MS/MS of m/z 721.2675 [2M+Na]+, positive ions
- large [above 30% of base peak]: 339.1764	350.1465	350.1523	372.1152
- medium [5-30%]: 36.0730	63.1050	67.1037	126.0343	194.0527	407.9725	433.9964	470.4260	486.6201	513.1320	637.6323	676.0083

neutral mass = 349.1402
formula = C18H18F3N3O
fragments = 126.0343 C9H4N+
rdbe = 10
smiles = O=C(N1CCc2[nH]nc(C(F)(F)F)c2C1)C1(c2ccccc2)CCC1
instrument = Bruker timsTOF Pro 2
collision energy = stepped 20/40/60 eV
ccs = 291.0
